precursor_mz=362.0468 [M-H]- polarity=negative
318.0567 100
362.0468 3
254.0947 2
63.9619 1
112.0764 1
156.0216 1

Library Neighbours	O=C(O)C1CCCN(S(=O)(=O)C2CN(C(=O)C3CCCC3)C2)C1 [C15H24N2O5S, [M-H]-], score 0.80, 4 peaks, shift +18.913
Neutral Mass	363.0543
Candidate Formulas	C18H12F3NO2S (0.0 ppm), C14H18ClNO6S (-0.7 ppm), C12H17N3O6S2 (-5.0 ppm); 63 CHNOPSFCl formulas within 5 ppm
Formula	C14H18ClNO6S
Fragments	318.0567 C13H17ClNO4S-
Smiles	COc1cc(S(=O)(=O)NC(C)C2CCOC2)c(Cl)cc1C(=O)O
Instrument	Orbitrap ID-X
Collision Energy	NCE 20
